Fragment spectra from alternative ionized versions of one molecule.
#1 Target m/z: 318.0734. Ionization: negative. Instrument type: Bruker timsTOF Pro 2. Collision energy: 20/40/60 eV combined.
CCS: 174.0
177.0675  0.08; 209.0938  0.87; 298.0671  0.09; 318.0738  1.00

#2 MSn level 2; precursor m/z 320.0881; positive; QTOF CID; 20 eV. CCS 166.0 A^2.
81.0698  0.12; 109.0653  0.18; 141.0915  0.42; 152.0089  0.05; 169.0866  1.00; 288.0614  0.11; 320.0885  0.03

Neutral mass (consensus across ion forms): 319.0807 from 318.0734 as [M-H]-, 319.0808 from 320.0881 as [M+H]+
Formula: C12H15F2N3O3S
Fragments: from the [M+H]+ precursor, 288.0614 C11H12F2N3O2S+; 169.0866 C9H13O3+; 141.0915 C8H13O2+; 109.0653 C7H9O+; 81.0698 C6H9+
Smiles: COC(=O)C1CCCC(C(=O)Nc2nnc(C(F)F)s2)C1
Name: methyl 3-{[5-(difluoromethyl)-1,3,4-thiadiazol-2-yl]carbamoyl}cyclohexane-1-carboxylate
